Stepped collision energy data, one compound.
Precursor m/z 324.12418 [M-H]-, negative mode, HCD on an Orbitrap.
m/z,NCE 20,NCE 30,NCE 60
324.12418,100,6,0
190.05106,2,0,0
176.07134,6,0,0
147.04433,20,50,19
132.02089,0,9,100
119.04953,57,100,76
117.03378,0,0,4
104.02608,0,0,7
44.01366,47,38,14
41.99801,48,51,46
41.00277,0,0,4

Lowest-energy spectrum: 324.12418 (C19H18NO4-) on top. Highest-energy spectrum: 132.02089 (C8H4O2-) on top.
1. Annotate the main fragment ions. 147.04433 C9H7O2-; 132.02089 C8H4O2-; 119.04953 C8H7O-; 44.01366 CH2NO-; 41.99801 CNO-
2. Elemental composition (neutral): C19H19NO4
3. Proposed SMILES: COc1cccc2cc(C(=O)NCCC(O)c3ccccc3)oc12
